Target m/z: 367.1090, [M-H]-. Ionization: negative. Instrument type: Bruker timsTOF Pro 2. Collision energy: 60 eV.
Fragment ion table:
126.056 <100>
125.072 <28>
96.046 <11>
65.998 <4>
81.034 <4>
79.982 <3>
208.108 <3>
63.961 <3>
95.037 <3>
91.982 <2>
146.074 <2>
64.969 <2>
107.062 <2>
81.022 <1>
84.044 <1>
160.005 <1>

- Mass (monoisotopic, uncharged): 368.1154
- Formula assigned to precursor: C15H19N4O5S-
- Assign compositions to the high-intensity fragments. 125.072 C6H9N2O-, 96.046 C5H6NO-, 81.034 C5H5O-, 79.982 H2NO2S-, 65.998 C3NO-
- What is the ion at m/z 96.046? C5H6NO-
- Neutral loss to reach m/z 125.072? C9H10N2O4S
- What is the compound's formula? C15H20N4O5S
- Calculate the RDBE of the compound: 8
- Groups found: sulfonamide
- Which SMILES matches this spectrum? Cc1noc(C)c1S(=O)(=O)NCC1CCC(c2nc(C3CC3)no2)O1
